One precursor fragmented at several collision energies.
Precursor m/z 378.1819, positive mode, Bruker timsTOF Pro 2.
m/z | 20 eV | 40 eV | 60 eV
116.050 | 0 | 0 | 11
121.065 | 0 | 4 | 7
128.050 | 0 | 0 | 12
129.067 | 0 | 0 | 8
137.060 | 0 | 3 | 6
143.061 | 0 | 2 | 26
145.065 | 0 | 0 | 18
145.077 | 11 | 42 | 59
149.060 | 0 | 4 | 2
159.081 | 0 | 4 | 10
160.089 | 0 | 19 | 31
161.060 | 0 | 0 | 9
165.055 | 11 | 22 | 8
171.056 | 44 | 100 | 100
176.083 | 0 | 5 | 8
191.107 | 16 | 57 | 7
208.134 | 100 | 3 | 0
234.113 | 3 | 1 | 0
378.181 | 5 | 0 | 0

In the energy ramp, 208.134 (C12H18NO2+) starts as the base peak and 171.056 (C10H7N2O+) ends as it.
ADDUCT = [M+H]+
FRAGMENTS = 208.134 C12H18NO2+, 191.107 C12H15O2+, 171.056 C10H7N2O+, 160.089 C9H10N3+, 145.077 C9H9N2+, 145.065 C10H9O+, 143.061 C9H7N2+, 128.050 C9H6N+
FORMULA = C22H23N3O3
SMILES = c1(C2CCCN2C(=O)Nc2cccc3cccnc23)ccc(OC)c(OC)c1
NAME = 2-(3,4-dimethoxyphenyl)-N-(quinolin-8-yl)pyrrolidine-1-carboxamide
